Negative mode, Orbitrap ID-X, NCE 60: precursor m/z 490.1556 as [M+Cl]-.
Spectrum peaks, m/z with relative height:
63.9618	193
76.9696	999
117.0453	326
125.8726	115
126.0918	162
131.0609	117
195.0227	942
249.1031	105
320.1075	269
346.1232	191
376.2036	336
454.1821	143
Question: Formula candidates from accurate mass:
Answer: C15H29N5O11 (-0.3 ppm), C20H25N9O2S (+2.2 ppm), C20H30F4NO4P (+2.9 ppm), C24H29N3O4S (-3.7 ppm), C17H23F2N9O4 (+4.6 ppm); 93 CHNOPSFCl formulas within 5 ppm
Question: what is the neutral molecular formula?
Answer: C24H29N3O4S
Question: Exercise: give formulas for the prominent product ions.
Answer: 195.0227 C8H7N2O2S-, 117.0453 C7H5N2-, 76.9696 CHO2S-
Question: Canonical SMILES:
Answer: COc1ccc(C2CC(c3cccc(NS(C)(=O)=O)c3)=NN2C(=O)C2CCCCC2)cc1
